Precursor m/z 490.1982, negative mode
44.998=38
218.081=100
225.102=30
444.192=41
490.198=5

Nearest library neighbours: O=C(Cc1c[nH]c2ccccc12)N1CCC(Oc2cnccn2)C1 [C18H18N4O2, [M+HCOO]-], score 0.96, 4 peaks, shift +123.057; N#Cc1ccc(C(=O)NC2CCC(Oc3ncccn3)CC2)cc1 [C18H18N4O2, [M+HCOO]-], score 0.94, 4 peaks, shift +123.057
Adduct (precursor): [M+HCOO]-
Formulas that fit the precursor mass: C26H27N3O4 (-0.4 ppm), C13H26F3N9O5 (-2.0 ppm), C23H28FN3O5 (-2.9 ppm), C19H38ClFNO3PS (+3.9 ppm); 74 CHNOPSFCl formulas within 5 ppm
Top-ranked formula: C26H27N3O4
Canonical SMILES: c1cccc(C(NC(=O)NC2CC(=O)N(c3ccc(OC)c(OC)c3)C2)c2ccccc2)c1
Instrument: Orbitrap ID-X
Collision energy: 15% (normalized)
